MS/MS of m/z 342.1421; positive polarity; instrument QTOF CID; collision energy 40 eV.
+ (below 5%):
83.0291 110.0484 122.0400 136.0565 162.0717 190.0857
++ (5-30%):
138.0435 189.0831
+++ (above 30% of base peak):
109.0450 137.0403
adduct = [M+H]+
formula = C19H17F2N3O
diagnostic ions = 109.0450 = fluorobenzyl
smiles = O=C(NCCc1ccn(-c2ccc(F)cc2)n1)c1ccc(CF)cc1
